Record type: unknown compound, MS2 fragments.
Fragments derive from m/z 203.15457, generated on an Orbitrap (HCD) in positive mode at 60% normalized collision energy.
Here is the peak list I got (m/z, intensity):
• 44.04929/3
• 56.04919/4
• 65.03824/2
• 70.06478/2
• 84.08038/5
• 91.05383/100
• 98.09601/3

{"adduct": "[M+H]+", "formula": "C13H18N2", "smiles": "c1ccc(CN2CC3(CCCN3)C2)cc1"}
